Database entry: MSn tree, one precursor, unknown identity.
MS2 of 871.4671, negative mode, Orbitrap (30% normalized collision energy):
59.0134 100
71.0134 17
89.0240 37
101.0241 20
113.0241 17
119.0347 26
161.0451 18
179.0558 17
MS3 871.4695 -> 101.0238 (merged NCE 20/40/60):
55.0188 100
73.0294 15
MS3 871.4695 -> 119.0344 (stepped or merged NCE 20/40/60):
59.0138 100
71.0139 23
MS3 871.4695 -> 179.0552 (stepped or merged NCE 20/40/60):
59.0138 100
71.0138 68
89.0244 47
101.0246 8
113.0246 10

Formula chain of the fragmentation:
C44H71O17- -(C40H66O14)-> C4H5O3-
C44H71O17- -(C40H64O13)-> C4H7O4-
C44H71O17- -(C38H60O11)-> C6H11O6-
1. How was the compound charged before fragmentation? [M+HCOO]-
2. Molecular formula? C43H70O15
3. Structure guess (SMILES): C1C(OC2OC(CO)C(O)C(O)C2O)C2C(C)(C)C(OC3OCC(O)C(O)C3OC(C)=O)CCC23CC32CCC3(C)C(C4(C)CCC(C(C)(C)O)O4)C(O)CC3(C)C12
4. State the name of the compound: Astragaloside II
5. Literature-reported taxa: Astragalus mongholicus, Astragalus membranaceus, Astragalus oleifolius and 16 more
